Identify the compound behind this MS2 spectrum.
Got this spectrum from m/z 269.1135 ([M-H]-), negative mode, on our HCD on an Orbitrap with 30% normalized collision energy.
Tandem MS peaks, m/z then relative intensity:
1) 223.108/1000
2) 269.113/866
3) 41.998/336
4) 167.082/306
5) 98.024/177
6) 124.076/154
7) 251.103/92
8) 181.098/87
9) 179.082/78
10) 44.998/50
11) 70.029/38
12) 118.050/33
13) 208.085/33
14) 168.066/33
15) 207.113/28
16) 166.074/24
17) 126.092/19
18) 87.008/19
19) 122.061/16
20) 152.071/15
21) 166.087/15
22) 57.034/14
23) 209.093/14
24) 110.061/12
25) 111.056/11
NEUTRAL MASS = 270.1216
PRECURSOR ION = C12H17N2O5-
FRAGMENTS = 251.103 C12H15N2O4-; 223.108 C11H15N2O3-; 181.098 C9H13N2O2-; 179.082 C9H11N2O2-; 167.082 C8H11N2O2-; 124.076 C7H10NO-; 98.024 C4H4NO2-; 41.998 CNO-
NEUTRAL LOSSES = H2O (water) to 251.103, CH2O2 (formic acid (or H2O + CO)) to 223.108
DIAGNOSTIC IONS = 41.998 = cyanate
FORMULA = C12H18N2O5
RDBE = 5
GROUPS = carboxylic acid; amide; alcohol
SMILES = Cc1noc(C(C)C)c1C(=O)NCC(C)(O)C(=O)O
